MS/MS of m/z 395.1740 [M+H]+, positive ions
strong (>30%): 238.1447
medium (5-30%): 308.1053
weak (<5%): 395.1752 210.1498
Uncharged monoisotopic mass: 394.1659
Formulas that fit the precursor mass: C20H27ClN2O4 (+2.0 ppm), C18H32ClO5P (-2.2 ppm), C14H26N4O9 (-8.3 ppm); 110 CHNOPSFCl formulas within 10 ppm
Which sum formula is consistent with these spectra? C20H27ClN2O4
Major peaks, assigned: 308.1053 C16H19ClNO3+; 238.1447 C13H20NO3+
Proposed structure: N1(C(=O)CC2(CC(=O)Nc3ccc(OC)c(Cl)c3)CCCC2)CCOCC1
Instrument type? Bruker timsTOF Pro 2
Which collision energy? 20 eV
CCS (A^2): 200.2
